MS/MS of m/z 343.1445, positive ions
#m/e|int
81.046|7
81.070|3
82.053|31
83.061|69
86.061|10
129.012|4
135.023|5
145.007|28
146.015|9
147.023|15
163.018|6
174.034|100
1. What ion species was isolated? [M+H]+
2. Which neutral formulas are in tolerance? C7H19F5N8S (-0.4 ppm), C14H22N4O4S (+3.1 ppm), C18H14N8 (+9.0 ppm); 64 CHNOPSFCl formulas within 10 ppm
3. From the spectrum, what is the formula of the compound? C14H22N4O4S
4. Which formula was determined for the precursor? C14H23N4O4S+
5. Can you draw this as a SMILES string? Cn1cnc(S(=O)(=O)NCC(=O)N2CCOCC2CC2CC2)c1
6. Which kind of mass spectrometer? Bruker timsTOF Pro 2
7. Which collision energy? 40 eV
8. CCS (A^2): 179.9
